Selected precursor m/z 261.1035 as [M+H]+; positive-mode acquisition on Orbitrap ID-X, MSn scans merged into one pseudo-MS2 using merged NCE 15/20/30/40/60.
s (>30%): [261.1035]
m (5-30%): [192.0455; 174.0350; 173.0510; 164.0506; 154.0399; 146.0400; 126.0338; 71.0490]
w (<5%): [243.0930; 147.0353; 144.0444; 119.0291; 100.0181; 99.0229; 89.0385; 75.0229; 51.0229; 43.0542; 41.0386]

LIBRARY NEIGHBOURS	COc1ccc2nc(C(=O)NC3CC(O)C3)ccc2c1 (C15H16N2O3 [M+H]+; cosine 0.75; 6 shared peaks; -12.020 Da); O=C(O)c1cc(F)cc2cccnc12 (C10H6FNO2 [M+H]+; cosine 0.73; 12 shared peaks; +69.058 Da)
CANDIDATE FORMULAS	C14H13FN2O2 (+0.5 ppm), C15H17O2P (-1.5 ppm), C16H17ClO (-2.2 ppm); 12 CHNOPSFCl formulas within 5 ppm
FORMULA	C14H13FN2O2
SMILES	O=C(NC1CCOC1)c1cc(F)cc2cccnc12
